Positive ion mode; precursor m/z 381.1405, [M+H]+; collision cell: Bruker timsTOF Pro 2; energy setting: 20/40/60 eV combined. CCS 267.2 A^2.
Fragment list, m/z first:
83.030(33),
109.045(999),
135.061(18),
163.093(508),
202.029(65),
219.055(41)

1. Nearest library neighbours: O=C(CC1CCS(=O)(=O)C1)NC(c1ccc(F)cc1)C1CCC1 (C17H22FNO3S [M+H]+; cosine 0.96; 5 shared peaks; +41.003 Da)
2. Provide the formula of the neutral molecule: C17H21FN4O3S
3. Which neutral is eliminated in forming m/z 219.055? C11H11F
4. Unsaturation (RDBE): 9
5. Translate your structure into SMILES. NS(=O)(=O)c1cnn(CCC(=O)NC(c2ccc(F)cc2)C2CCC2)c1
